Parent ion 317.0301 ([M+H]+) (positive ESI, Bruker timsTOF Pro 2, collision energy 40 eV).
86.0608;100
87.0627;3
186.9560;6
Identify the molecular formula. C12H14BrFN2O2. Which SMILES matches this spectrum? O=C(NCc1cc(F)cc(Br)c1)C1COCCN1.
